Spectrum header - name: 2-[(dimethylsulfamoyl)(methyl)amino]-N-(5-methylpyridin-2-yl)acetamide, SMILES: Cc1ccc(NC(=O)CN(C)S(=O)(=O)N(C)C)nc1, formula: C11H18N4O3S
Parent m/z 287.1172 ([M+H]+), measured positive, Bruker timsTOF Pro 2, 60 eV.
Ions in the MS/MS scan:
65.0390  12 / 78.0340  2 [C5H4N+] / 80.0497  26 [C5H6N+] / 92.0377  16 [C5H4N2+] / 92.0501  100 [C6H6N+] / 105.0454  6 [C6H5N2+] / 107.0611  45 [C6H7N2+] / 108.0122  14 [C2H6NO2S+] / 109.0768  22 [C6H9N2+] / 119.0609  13 [C7H7N2+] / 121.0770  10 [C7H9N2+] / 135.0561  31 [C7H7N2O+] / 171.0229  4
